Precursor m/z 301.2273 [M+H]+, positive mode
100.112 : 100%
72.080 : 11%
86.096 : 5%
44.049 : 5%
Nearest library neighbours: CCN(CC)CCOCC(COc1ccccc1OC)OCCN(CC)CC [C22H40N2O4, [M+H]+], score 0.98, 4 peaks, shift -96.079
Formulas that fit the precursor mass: C19H28N2O (-0.5 ppm), C9H26F2N8O (+0.9 ppm), C14H28F4N2 (+3.9 ppm), C16H29FN2O2 (-4.3 ppm), C12H25FN8 (+4.7 ppm)
Composition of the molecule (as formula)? C19H28N2O
Which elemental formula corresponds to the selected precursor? C19H29N2O+
Assigned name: 2-(diethylamino)-N-(1,2,3,5,6,7-hexahydro-s-indacen-4-yl)propanamide
Annotation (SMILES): c1c2c(c(NC(=O)C(C)N(CC)CC)c3c1CCC3)CCC2
Instrument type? Orbitrap ID-X
Energy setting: NCE 60
